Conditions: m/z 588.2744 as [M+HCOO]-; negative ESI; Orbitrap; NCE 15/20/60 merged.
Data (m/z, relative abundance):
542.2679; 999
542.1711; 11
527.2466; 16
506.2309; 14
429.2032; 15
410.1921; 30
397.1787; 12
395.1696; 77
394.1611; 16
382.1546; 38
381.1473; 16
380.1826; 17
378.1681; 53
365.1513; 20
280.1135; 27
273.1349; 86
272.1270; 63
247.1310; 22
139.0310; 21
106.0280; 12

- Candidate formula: C27H35F2N7O3
- Proposed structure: COc1cc(C(=O)NC2CCN(C)CC2)ccc1Nc1ncc2c(n1)N(C1CCCC1)CC(F)(F)C(=O)N2C
